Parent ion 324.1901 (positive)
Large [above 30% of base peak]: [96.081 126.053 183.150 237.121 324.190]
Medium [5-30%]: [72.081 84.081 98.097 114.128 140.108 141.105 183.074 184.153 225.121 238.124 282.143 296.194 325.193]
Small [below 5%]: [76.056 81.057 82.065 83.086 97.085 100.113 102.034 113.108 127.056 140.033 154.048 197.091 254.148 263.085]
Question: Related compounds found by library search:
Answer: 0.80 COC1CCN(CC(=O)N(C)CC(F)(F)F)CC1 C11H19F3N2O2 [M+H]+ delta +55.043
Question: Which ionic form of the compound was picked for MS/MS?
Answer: [M+H]+
Question: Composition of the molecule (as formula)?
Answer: C14H24F3N3O2
Question: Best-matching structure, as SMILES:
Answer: FC(F)(F)CN(C)C(=O)CN1CC(=O)N(C(C)C)C(C)(C)C1
Question: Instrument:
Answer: Bruker timsTOF Pro 2
Question: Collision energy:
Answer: 20/40/60 eV combined
Question: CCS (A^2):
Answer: 174.2
